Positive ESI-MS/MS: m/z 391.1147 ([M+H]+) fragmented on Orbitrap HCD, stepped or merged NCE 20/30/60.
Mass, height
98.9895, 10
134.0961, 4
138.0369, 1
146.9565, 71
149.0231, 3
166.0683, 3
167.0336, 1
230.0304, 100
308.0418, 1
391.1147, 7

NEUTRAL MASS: 390.1072
CANDIDATE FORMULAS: C19H22N2O3S2 (+0.6 ppm), C19H20ClFN4S (-1.8 ppm), C17H23ClO8 (-1.9 ppm), C17H19N4O5P (-4.8 ppm); 86 CHNOPSFCl formulas within 5 ppm
FORMULA: C19H22N2O3S2
PRECURSOR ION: C19H23N2O3S2+
FRAGMENTS: 230.0304 C9H12NO2S2+; 146.9565 C4H3O2S2+; 134.0961 C9H12N+
SMILES: O=C(C1CCCCN1S(=O)(=O)c1cccs1)N1CCc2ccccc2C1
